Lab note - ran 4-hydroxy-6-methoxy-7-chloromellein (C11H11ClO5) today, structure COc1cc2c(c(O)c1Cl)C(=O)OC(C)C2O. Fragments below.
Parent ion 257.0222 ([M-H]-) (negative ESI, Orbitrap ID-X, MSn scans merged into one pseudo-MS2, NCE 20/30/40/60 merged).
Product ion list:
strong (>30%): 153.983 197.972 212.995 257.021
medium (5-30%): 62.016 90.011 141.983 169.978 241.998
weak (<5%): 78.011 89.003
